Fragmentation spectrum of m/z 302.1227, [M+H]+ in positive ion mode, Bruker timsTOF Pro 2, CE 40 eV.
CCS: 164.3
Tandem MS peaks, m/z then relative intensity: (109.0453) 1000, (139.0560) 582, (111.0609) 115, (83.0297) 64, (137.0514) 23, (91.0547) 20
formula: C14H20FNO3S
groups: amide; methoxy; benzene ring; aryl fluoride
smiles: COc1ccc(F)cc1CS(=O)CC(=O)NCC(C)C
